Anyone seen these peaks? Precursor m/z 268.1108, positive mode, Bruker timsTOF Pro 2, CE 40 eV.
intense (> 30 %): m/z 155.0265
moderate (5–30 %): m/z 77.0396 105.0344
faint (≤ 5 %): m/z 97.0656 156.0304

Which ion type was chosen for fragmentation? [M+H]+. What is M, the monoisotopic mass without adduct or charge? 267.1026. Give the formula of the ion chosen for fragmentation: C14H19ClNO2+. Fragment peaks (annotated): 155.0265 C8H8ClO+, 105.0344 C7H5O+, 97.0656 C6H9O+, 77.0396 C6H5+. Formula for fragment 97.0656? C6H9O+. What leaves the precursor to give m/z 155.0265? C6H11NO. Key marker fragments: 77.0396 = phenyl. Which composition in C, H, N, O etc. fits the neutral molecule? C14H18ClNO2. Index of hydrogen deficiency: 6. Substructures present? amide; methoxy; benzene ring; aryl chloride. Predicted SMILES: C1(C(=O)NCc2ccc(OC)c(Cl)c2)CC1(C)C.
